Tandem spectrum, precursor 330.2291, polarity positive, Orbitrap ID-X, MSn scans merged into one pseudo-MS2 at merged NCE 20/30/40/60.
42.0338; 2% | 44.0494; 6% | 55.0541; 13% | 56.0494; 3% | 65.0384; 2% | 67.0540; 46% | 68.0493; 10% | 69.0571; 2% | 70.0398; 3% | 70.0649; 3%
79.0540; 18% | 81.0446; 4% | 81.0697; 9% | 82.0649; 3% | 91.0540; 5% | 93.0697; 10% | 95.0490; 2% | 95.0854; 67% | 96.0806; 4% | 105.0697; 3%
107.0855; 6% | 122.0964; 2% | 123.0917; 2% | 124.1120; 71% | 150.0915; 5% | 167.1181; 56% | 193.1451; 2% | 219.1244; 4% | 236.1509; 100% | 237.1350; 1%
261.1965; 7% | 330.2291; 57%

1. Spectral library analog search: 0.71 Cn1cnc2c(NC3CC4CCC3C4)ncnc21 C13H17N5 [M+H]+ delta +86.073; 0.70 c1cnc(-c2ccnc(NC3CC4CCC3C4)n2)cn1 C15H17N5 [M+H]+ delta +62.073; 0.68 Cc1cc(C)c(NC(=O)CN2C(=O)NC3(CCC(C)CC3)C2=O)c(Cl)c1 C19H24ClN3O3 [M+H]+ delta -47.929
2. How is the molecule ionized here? [M+H]+
3. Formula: C18H27N5O
4. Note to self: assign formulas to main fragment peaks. 236.1509 C11H18N5O+, 124.1120 C8H14N+, 95.0854 C7H11+
5. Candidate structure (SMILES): O=C(NC1CCCC12CC2)N1CC(Cn2cnnc2)C2(CCC2)C1
